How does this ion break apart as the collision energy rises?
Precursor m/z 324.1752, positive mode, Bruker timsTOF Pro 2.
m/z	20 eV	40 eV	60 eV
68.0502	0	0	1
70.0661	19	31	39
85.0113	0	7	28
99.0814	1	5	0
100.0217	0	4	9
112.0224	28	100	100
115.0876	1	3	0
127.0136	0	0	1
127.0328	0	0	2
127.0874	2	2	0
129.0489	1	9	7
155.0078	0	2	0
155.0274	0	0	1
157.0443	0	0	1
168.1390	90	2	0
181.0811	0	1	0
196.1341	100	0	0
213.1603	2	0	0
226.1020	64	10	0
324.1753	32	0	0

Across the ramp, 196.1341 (C11H18NO2+) is the base peak at the low end and 112.0224 (C5H6NS+) at the high end.
Question: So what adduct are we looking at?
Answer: [M+H]+
Question: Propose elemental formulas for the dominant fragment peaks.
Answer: 226.1020 C10H16N3OS+; 196.1341 C11H18NO2+; 168.1390 C10H18NO+; 112.0224 C5H6NS+; 70.0661 C4H8N+
Question: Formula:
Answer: C16H25N3O2S
Question: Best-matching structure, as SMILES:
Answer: Cc1ncsc1CNC(=O)C1CCCN1C(=O)CC(C)(C)C
